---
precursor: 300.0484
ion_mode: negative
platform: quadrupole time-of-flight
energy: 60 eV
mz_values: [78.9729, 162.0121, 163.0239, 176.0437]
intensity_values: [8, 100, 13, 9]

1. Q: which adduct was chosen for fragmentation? [M-H]-
2. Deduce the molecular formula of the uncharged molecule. C11H15N3O3S2
3. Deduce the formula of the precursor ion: C11H14N3O3S2-
4. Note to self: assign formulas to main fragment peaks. 162.0121 C7H4N3S-, 78.9729 HNO2S-
5. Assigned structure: CCn1c(SCCO)nc2cc(S(N)(=O)=O)ccc21
